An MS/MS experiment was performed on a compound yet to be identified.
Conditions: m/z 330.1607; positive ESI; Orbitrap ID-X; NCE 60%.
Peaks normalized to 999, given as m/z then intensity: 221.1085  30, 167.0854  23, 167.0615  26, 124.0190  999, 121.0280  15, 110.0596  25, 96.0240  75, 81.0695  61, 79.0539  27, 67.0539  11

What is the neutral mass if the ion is [M+H]+? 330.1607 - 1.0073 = 329.1534 Da.
21 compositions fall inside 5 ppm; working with C18H20FN3O2 (-1.6 ppm; RDBE 10).
My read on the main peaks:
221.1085 C12H14FN2O+, loss of C6H7NO
124.0190 C6H3FNO+, loss of C12H18N2O
96.0240 C5H3FN+, loss of C13H18N2O2
81.0695 C6H9+, loss of C12H12FN3O2
Everything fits Cc1cccc(OCC2CCCN(C(=O)c3ccncc3F)C2)n1, a C18H20FN3O2 molecule.
